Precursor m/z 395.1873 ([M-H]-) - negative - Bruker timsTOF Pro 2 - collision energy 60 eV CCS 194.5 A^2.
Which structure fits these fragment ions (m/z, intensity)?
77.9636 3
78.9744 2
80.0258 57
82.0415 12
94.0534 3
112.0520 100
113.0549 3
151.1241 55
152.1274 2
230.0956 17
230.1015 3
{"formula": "C17H28N6O3S", "smiles": "COCc1nc2n(n1)CCCC2NS(=O)(=O)c1c(C)nn(CC(C)C)c1C"}
